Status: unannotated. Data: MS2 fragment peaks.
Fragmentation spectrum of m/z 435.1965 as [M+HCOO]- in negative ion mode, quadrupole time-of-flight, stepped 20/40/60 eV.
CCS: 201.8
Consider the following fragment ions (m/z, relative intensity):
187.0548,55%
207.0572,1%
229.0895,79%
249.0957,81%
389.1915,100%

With [M+HCOO]- as the ion type, we get M = 435.1965 - 44.9982 = 390.1983.
Of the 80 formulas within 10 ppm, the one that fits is C19H24F2N6O (+0.8 ppm, RDBE 10).
Going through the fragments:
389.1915 C19H23F2N6O-, loss of formic acid from the adduct (CH2O2)
249.0957 C12H11F2N4-, loss of C8H14N2O3
229.0895 C12H10FN4-, loss of C8H15FN2O3
Suggested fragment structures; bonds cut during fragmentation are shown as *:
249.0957 *N1CCn2c(Cc3cccc(F)c3F)nnc2C1
Note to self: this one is c1ccc(Cc2nnc3n2CCN(C(=O)NCC2CCCN2C)C3)c(F)c1F, C19H24F2N6O.
